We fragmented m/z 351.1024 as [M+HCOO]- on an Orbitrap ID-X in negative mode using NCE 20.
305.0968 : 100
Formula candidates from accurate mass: C10H21F2O6P (-0.6 ppm), C15H18N2O3S (+1.3 ppm), C13H23O4PS (-4.1 ppm); 28 CHNOPSFCl formulas within 5 ppm. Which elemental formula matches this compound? C15H18N2O3S. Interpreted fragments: 305.0968 C15H17N2O3S-. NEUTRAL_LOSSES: CH2O2 (formic acid from the adduct) to 305.0968. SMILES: CS(=O)(=O)C1CCCN(C(=O)c2ccc3cc[nH]c3c2)C1.
